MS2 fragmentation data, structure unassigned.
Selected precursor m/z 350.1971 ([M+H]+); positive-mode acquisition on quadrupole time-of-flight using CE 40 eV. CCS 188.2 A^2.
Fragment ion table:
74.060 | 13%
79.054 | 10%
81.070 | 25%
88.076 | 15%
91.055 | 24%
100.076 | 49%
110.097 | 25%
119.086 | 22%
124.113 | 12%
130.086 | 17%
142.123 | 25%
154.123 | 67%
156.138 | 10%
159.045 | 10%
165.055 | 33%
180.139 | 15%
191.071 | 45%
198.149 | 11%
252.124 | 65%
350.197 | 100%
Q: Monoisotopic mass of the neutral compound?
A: 349.1889
Q: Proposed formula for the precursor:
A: C19H28NO5+
Q: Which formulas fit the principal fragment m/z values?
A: 252.124 C13H18NO4+, 154.123 C9H16NO+, 100.076 C5H10NO+
Q: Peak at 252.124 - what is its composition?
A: C13H18NO4+
Q: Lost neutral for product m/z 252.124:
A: C6H10O
Q: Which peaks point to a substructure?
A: 100.076 = methylene-morpholinium
Q: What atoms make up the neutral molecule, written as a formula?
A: C19H27NO5
Q: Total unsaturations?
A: 7
Q: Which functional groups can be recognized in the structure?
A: ester; alcohol; methoxy; tertiary amine; benzene ring; morpholine
Q: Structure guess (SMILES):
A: COC(=O)c1ccc(OCC(O)CN2CCOC3CCCCC32)cc1
